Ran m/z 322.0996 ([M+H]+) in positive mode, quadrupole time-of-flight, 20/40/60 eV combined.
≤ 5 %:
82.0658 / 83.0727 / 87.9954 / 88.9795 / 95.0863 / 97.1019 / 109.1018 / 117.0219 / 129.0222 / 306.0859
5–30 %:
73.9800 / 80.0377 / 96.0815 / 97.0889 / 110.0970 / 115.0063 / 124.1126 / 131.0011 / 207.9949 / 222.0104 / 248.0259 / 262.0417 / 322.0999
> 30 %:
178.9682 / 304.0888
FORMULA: C12H20ClN3O3S
SMILES: CCC1(CO)CCCN(S(=O)(=O)c2c(Cl)cnn2C)C1
NAME: {1-[(4-chloro-1-methyl-1H-pyrazol-5-yl)sulfonyl]-3-ethylpiperidin-3-yl}methanol
